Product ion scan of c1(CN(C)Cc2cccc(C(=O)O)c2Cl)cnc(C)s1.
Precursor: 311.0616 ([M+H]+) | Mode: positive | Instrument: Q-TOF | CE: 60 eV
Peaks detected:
tall, >30%: 70.996; 112.022 [C5H6NS+]
medium, 5-30%: 77.039 [C6H5+]; 100.022 [C4H6NS+]; 105.034 [C7H5O+]; 133.029 [C8H5O2+]; 169.005 [C8H6ClO2+]
short, <5%: 68.050
Ion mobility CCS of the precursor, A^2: 169.7
